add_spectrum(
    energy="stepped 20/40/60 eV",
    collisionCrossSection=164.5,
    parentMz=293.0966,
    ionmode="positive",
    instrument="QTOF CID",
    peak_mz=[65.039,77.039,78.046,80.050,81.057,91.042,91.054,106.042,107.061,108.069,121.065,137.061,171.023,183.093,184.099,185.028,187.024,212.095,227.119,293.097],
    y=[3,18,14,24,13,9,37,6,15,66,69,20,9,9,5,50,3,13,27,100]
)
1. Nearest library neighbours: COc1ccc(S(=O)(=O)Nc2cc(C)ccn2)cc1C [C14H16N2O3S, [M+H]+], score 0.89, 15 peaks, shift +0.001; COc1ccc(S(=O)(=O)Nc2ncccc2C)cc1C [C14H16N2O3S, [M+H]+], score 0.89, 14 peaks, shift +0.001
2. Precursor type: [M+H]+
3. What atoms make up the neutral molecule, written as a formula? C14H16N2O3S
4. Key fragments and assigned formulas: 185.028 C8H9O3S+; 121.065 C8H9O+; 108.069 C6H8N2+; 91.054 C7H7+; 80.050 C5H6N+
5. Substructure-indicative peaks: 77.039 = phenyl
6. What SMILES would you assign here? COc1ccc(S(=O)(=O)Nc2ncccc2C)c(C)c1
